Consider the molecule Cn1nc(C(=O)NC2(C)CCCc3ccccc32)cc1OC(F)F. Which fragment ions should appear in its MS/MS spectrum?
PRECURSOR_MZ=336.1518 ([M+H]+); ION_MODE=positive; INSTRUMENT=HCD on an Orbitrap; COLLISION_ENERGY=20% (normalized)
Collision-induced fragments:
strong (>30%): 145.1012 192.0580 193.0420
